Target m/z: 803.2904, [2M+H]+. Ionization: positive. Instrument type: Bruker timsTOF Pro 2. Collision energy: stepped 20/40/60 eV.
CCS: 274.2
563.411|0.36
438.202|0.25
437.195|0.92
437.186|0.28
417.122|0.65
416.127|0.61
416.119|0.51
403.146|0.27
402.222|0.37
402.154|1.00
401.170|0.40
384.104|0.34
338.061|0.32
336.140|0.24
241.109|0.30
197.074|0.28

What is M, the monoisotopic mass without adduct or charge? 401.1409
Which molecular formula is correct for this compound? C20H23N3O4S
Can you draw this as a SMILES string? c1(S(=O)(=O)N2CCC(CO)(CCC)C2)cnc2onc(-c3ccccc3)c2c1
